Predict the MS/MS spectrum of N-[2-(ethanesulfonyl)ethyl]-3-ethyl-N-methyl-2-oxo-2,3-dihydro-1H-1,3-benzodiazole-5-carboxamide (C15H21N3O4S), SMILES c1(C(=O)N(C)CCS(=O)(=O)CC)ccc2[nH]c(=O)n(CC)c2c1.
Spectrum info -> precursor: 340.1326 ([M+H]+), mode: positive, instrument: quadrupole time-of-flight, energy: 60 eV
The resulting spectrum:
Major (>30%):
105.0451 [C6H5N2+], 133.0402 [C7H5N2O+], 146.0481 [C8H6N2O+], 161.0719 [C9H9N2O+]
Moderate (5-30%):
92.0494, 118.0530 [C7H6N2+], 132.0328 [C7H4N2O+], 133.0768 [C8H9N2+], 161.0353 [C8H5N2O2+], 189.0670 [C10H9N2O2+]
Minor (<5%):
78.0340, 91.0543, 106.0287, 106.0655, 116.0511, 117.0570, 118.0652, 119.0738
